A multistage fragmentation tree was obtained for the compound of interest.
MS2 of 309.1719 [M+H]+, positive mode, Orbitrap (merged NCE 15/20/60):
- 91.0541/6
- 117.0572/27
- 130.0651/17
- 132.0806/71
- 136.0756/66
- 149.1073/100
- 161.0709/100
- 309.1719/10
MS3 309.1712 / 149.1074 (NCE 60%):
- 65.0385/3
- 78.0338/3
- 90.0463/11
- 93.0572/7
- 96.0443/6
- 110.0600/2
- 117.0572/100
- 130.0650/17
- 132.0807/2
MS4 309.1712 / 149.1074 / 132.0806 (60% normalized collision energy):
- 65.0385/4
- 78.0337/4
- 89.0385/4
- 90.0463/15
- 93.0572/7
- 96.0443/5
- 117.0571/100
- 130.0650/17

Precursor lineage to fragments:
C18H21N4O+, minus C9H8N2O gives C9H13N2+, minus H3N gives C9H10N+
What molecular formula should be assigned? C18H20N4O. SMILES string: O=C(Nc1ccc2c(n1)CCC2)NC(c1ccccn1)C1CC1.
